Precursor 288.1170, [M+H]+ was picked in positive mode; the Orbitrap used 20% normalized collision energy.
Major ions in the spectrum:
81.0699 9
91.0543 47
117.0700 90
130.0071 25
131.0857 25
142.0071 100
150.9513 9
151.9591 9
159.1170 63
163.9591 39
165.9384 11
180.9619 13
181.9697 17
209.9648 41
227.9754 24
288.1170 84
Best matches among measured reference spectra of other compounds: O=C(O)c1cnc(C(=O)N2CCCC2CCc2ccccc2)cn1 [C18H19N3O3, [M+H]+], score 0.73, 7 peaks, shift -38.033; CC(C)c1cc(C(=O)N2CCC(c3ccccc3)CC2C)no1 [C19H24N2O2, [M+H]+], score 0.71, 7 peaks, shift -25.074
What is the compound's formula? C15H17N3OS
What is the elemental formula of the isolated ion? C15H18N3OS+
Which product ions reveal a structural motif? 91.0543 = benzyl/tropylium
Output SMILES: O=C(c1cnsn1)N1CCCC1CCc1ccccc1
